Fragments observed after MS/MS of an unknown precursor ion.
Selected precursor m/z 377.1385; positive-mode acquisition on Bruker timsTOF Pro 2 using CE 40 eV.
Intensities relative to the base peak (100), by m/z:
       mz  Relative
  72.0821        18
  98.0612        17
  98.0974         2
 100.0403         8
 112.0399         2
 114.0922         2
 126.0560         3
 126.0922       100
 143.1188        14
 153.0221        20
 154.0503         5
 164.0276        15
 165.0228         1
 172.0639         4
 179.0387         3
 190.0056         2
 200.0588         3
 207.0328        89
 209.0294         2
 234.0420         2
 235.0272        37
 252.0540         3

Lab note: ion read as [M+H]+, so M = 377.1385 - 1.0073 = 376.1312 Da.
Got 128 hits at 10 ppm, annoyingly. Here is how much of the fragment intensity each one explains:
C16H20N6O3S -1.4 ppm, 100%
C13H18F2N6O5 +1.5 ppm, 100%
C18H21ClN4O3 +2.7 ppm, 99%
On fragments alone C18H21ClN4O3 and C16H20N6O3S are a draw. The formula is C18H21ClN4O3 (+2.7 ppm, RDBE 10).
My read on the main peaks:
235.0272 C11H8ClN2O2+, loss of C7H14N2O
207.0328 C10H8ClN2O+, loss of C8H14N2O2
153.0221 C7H6ClN2+, loss of C11H16N2O3
143.1188 C7H15N2O+, loss of C11H7ClN2O2
126.0922 C7H12NO+, loss of C11H10ClN3O2
98.0612 C5H8NO+, loss of C13H14ClN3O2
72.0821 C4H10N+, loss of C14H12ClN3O3
Explained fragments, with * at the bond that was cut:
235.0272 *C(=O)CCc1nc(-c2ccc(Cl)cc2)no1
207.0328 *CCc1nc(-c2ccc(Cl)cc2)no1
143.1188 *NCCC(=O)N1CCCC1
126.0922 *CCC(=O)N1CCCC1
Formula C18H21ClN4O3 - structure O=C(CCc1nc(-c2ccc(Cl)cc2)no1)NCCC(=O)N1CCCC1.
